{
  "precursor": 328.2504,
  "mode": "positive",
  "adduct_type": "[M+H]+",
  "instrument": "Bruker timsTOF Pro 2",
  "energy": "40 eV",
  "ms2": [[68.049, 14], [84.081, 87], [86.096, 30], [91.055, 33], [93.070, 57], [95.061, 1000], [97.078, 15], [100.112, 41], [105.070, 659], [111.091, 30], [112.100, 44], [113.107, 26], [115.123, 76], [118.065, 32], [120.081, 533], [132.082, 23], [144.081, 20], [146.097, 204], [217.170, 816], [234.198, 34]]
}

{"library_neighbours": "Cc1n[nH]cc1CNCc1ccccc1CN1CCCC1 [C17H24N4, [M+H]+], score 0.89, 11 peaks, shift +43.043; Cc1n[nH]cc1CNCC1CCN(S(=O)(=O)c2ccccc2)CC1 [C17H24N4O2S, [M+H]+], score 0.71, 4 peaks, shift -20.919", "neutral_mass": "327.2423", "candidate_formulas": "C19H29N5 (+2.5 ppm), C18H33NO4 (+6.6 ppm), C16H33N5S (-7.8 ppm); 6 CHNOPSFCl formulas within 10 ppm", "formula": "C19H29N5", "fragments": "217.170 C14H21N2+, 146.097 C10H12N+, 120.081 C8H10N+, 105.070 C8H9+, 95.061 C5H7N2+", "diagnostic_ions": "91.055 = benzyl/tropylium", "groups": "secondary amine, tertiary amine, benzene ring, piperazine, pyrazole", "smiles": "CCN1CCN(Cc2ccccc2CNCc2c[nH]nc2C)CC1"}
